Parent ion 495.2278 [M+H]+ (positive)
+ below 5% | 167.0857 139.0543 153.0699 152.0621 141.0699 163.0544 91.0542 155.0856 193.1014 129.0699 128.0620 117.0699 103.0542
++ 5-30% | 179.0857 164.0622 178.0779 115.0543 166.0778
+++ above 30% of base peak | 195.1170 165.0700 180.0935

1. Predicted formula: C31H30N2O4
2. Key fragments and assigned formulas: 195.1170 C15H15+; 180.0935 C14H12+; 179.0857 C14H11+; 178.0779 C14H10+; 115.0543 C9H7+
3. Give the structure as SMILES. Cc1ccc(C(NC(=O)Cc2ccc3oc(C(O)c4c(C)noc4C)cc3c2)c2ccccc2)c(C)c1
4. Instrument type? Orbitrap ID-X, MSn scans merged into one pseudo-MS2
5. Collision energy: merged NCE 15/20/40/60
